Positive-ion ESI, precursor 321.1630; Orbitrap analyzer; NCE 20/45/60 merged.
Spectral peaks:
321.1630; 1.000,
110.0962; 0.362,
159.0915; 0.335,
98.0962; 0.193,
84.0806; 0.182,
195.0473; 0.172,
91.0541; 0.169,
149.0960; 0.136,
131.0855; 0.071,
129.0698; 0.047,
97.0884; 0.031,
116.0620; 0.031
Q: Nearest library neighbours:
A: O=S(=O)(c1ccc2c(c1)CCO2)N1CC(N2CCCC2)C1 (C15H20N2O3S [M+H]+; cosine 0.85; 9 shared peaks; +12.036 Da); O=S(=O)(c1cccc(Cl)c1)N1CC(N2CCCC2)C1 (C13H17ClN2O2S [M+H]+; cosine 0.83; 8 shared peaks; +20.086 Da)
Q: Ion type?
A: [M+H]+
Q: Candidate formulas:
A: C17H24N2O2S (-0.4 ppm), C10H24N8S2 (-2.5 ppm), C10H21FN8OS (+4.4 ppm); 16 CHNOPSFCl formulas within 5 ppm
Q: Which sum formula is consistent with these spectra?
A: C17H24N2O2S
Q: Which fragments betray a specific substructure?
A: 91.0541 = benzyl/tropylium
Q: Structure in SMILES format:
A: O=S(=O)(c1ccc2c(c1)CCCC2)N1CC(N2CCCC2)C1
